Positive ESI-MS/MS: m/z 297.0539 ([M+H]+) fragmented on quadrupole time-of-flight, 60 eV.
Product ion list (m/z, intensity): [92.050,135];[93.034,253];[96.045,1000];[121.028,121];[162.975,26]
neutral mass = 296.0467
formula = C12H12N2O5S
groups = carboxylic acid; sulfonamide; benzene ring
smiles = CC(NS(=O)(=O)c1ccc(C(=O)O)cc1)c1ccon1
